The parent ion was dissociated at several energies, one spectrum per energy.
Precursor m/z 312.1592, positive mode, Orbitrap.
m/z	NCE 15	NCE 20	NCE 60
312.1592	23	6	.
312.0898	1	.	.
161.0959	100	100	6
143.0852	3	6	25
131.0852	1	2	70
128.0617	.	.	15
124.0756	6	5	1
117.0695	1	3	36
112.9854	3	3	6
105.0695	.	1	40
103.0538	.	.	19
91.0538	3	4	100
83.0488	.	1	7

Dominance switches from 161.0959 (C11H13O+) to 91.0538 (C7H7+) across the collision energy range.
Q: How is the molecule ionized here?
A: [M+H-H2O]+
Q: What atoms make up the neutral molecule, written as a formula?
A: C19H23NO4
Q: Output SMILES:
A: Cc1ccc(C(O)CNC(=O)C2(c3ccccc3)CCOCC2)o1
